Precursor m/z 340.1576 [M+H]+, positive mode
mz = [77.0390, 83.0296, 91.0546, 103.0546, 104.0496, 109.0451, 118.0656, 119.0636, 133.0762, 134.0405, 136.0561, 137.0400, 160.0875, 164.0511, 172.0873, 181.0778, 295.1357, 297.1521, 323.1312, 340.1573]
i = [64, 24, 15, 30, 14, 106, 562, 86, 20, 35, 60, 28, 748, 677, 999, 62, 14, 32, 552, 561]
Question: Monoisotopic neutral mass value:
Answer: 339.1495
Question: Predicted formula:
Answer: C18H18FN5O
Question: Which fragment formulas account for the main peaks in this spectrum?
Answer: 323.1312 C18H16FN4O+, 181.0778 C9H10FN2O+, 172.0873 C10H10N3+, 164.0511 C9H7FNO+, 136.0561 C8H7FN+, 118.0656 C8H8N+, 109.0451 C7H6F+, 77.0390 C6H5+
Question: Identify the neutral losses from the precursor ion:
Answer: H3N (ammonia) to 323.1312
Question: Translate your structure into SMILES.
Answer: Cc1cc(NCc2nnc(-c3ccccc3)n2C)c(C(N)=O)cc1F
Question: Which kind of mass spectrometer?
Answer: Bruker timsTOF Pro 2
Question: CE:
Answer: stepped 20/40/60 eV
Question: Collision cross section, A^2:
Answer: 179.3
